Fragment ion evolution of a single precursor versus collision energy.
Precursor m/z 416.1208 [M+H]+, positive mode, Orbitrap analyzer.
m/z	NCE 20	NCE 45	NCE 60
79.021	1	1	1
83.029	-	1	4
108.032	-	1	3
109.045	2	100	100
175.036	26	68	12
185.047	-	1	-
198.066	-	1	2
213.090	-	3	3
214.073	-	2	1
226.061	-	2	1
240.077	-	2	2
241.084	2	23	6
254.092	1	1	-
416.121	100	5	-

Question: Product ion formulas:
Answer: 175.036 C8H6F3O+
Question: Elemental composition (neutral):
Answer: C21H16F3N3O3
Question: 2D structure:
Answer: c1(-c2cc3c(=O)n(Cc4ccccc4OC(F)(F)F)ccn3n2)cccc(OC)c1
